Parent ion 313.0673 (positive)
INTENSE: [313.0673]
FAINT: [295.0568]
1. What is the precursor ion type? [M+H]+
2. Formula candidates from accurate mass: C13H16N2O3S2 (-0.7 ppm), C14H17O4PS (+4.8 ppm), C13H19ClF2S2 (+5.0 ppm); 38 CHNOPSFCl formulas within 5 ppm
3. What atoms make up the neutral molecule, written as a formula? C13H16N2O3S2
4. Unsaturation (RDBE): 7
5. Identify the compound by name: 1-(4-methanesulfonyl-1,3-benzothiazol-2-yl)piperidin-3-ol
6. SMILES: CS(=O)(=O)c1cccc2sc(N3CCCC(O)C3)nc12
7. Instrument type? Orbitrap ID-X
8. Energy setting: 20% (normalized)
